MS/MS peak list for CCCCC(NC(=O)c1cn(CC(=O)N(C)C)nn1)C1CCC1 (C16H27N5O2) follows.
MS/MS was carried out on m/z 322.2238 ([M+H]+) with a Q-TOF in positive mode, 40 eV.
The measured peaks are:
82.029:0.10
82.066:0.06 = C5H8N+
83.087:0.09 = C6H11+
86.061:1.00 = C4H8NO+
112.064:0.05
125.072:0.20
127.088:0.04
153.067:0.13
Ion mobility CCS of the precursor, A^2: 188.4
